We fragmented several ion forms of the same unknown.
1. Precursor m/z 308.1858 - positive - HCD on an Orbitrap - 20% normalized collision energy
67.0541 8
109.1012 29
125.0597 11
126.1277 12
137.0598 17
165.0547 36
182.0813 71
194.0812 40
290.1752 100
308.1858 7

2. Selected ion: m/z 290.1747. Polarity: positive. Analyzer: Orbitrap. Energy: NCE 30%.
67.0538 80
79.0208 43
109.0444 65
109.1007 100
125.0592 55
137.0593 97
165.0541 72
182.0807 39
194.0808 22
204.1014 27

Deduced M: 307.1785 from 308.1858 as [M+H]+; 307.1780 from 290.1747 as [M+H-H2O]+.
Q: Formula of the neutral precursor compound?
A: C17H25NO4
Q: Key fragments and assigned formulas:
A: from the [M+H]+ precursor, 290.1752 C17H24NO3+; 194.0812 C10H12NO3+; 182.0813 C9H12NO3+; 165.0547 C9H9O3+; 109.1012 C8H13+
Q: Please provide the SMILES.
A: COc1cccc(OCC(=O)NCC(O)C2CCCCC2)c1
